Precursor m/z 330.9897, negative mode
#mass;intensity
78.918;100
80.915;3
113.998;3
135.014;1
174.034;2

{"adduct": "[M-H]-", "neutral_mass": "331.9972", "formula": "C12H11BrF2N2O2", "smiles": "CNC(=O)C1(C(=O)Nc2cc(Br)c(F)cc2F)CC1", "instrument": "Bruker timsTOF Pro 2", "collision_energy": "60 eV", "ccs": "172.2"}
